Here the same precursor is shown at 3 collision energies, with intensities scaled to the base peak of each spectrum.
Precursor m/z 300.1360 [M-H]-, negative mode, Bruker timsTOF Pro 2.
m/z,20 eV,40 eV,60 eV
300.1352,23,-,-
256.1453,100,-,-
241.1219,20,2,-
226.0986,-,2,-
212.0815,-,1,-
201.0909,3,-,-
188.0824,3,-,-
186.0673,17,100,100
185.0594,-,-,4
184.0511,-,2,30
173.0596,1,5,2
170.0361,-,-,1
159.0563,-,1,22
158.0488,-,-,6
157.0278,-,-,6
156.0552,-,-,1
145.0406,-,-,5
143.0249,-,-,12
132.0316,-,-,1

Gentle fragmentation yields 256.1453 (C15H18N3O-) as the main ion, while stronger fragmentation makes 186.0673 (C10H8N3O-) the main ion.
formula	C16H19N3O3
smiles	COc1ccc2nc(N3CC(C)C(C(=O)O)C3)c(C)nc2c1
